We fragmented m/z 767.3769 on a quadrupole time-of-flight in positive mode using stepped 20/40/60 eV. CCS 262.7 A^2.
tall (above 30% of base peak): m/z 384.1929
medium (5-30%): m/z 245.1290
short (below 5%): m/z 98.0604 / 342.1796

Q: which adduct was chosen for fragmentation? [2M+H]+
Molecular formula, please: C21H25N3O4
Write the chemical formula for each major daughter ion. 384.1929 C21H26N3O4+; 245.1290 C14H17N2O2+; 98.0604 C5H8NO+
Total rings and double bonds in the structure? 11
Functional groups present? amide, imide, benzene ring, piperidine, pyrrolidine
Proposed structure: O=C1C2C(CCCN2C(=O)C2CCN(C(C)=O)C2)C(=O)N1Cc1ccccc1
